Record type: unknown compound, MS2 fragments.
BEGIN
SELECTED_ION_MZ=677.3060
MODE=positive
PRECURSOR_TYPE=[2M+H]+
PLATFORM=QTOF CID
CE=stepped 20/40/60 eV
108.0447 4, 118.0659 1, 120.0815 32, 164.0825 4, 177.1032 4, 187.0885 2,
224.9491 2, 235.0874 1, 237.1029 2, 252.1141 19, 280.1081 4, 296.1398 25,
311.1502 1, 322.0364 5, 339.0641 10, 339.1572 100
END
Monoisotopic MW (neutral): 338.1491
Ion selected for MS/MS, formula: C34H37N12O4+
Which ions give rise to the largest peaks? 339.1572 C17H19N6O2+; 120.0815 C8H10N+; 108.0447 C6H6NO+
Any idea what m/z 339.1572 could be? C17H19N6O2+
So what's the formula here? C17H18N6O2
How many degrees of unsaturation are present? 12
Which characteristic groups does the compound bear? amide, benzene ring, pyridine
Inferred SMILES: Cc1nnnn1C(Cc1ccccc1)C(=O)NCc1cccc(=O)[nH]1
